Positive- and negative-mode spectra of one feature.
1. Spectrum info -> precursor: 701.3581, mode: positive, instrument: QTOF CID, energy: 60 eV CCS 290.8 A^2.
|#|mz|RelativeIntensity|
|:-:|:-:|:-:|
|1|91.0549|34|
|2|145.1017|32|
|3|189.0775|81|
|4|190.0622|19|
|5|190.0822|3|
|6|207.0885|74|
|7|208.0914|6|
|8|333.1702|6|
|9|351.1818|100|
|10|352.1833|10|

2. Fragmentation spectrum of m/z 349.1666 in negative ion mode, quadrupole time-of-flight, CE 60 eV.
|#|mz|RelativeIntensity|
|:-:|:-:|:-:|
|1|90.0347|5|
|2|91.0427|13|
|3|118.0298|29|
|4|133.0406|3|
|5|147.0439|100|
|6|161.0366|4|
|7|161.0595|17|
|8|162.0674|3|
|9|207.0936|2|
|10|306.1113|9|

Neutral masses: 350.1754 from 701.3581 as [2M+H]+; 350.1739 from 349.1666 as [M-H]-.
Identify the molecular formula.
C20H22N4O2
Major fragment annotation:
from the [2M+H]+ precursor, 351.1818 C20H23N4O2+, 207.0885 C9H11N4O2+, 189.0775 C9H9N4O+, 145.1017 C11H13+, 91.0549 C7H7+
Predicted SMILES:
Cc1cc(C(=O)NCC2(c3ccccc3)CCC2)c2c(=O)[nH]n(C)c2n1
